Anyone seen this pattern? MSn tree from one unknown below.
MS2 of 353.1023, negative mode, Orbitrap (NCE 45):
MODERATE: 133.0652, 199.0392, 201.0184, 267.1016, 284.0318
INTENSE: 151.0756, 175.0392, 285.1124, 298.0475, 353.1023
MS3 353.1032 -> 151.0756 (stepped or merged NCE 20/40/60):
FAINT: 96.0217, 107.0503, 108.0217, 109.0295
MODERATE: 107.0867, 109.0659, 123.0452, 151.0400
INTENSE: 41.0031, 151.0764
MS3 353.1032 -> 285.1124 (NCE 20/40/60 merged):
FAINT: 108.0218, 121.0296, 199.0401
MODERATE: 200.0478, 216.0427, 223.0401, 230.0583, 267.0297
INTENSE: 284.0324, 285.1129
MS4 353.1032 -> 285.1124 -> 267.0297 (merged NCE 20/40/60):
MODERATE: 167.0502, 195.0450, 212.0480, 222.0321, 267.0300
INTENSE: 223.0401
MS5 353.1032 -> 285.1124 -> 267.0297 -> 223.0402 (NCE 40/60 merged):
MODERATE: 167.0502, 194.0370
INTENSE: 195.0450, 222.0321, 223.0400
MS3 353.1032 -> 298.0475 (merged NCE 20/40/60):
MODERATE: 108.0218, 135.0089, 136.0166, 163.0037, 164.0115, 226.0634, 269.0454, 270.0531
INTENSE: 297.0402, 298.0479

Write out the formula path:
C20H17O6- -(C4H7)-> C16H10O6-
{"adduct": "[M-H]-", "formula": "C20H18O6", "class": "Isoflavonoids", "name": "2,3-Dehydrokievitone", "smiles": "c1(=O)c(-c2ccc(O)cc2O)coc2c(CC=C(C)C)c(O)cc(O)c12", "main_family": "Fabaceae"}
